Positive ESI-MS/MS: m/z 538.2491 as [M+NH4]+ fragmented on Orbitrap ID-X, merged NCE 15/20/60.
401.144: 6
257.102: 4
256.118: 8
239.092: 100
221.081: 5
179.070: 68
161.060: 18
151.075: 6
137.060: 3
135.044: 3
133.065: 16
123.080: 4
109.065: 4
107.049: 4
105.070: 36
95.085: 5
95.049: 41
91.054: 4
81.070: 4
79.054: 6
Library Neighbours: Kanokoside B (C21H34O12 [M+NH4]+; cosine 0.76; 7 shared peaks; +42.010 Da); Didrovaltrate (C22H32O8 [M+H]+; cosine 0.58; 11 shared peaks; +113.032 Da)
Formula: C23H36O13
Fragments: 239.092 C12H15O5+; 179.070 C10H11O3+; 95.049 C6H7O+
Class: Prenol lipids / Terpene glycosides
Np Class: Terpenoids > Monoterpenoids
Smiles: CC(=O)OCC1(O)C(O)CC2C(COC3OC(CO)C(O)C(O)C3O)=COC(OC(=O)CC(C)C)C21
Reported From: Viburnum suspensum
